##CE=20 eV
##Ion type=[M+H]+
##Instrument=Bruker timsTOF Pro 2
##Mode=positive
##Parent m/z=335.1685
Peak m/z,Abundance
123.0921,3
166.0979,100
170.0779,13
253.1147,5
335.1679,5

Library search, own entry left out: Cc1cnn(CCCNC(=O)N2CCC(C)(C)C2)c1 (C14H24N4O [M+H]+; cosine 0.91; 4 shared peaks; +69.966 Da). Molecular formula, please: C17H20F2N4O. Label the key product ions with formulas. 253.1147 C13H15F2N2O+; 170.0779 C9H10F2N+; 166.0979 C8H12N3O+; 123.0921 C7H11N2+. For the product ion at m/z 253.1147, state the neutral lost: C4H6N2. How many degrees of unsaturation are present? 9. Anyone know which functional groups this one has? urea, benzene ring, pyrazole, aryl fluoride. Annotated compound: 5,7-difluoro-N-[3-(4-methyl-1H-pyrazol-1-yl)propyl]-1,2,3,4-tetrahydroisoquinoline-2-carboxamide. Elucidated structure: Cc1cnn(CCCNC(=O)N2CCc3c(F)cc(F)cc3C2)c1.
